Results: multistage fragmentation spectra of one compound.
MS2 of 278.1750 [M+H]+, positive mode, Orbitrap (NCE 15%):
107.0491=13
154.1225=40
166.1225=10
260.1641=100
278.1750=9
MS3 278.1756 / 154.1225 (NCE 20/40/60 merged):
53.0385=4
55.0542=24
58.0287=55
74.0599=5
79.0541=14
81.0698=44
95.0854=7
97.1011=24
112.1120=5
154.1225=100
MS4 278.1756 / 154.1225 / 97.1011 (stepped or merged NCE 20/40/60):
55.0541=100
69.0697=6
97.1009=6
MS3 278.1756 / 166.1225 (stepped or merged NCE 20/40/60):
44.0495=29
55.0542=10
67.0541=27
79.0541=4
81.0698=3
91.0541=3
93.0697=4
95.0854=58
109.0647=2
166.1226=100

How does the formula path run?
C16H24NO3+, minus C7H8O2 gives C9H16NO+, minus C2H3NO gives C7H13+
C16H24NO3+, minus C6H8O2 gives C10H16NO+
{"formula": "C16H23NO3", "smiles": "C1CCCC(O)(CC(=O)N(C)Cc2ccc(O)cc2)C1"}
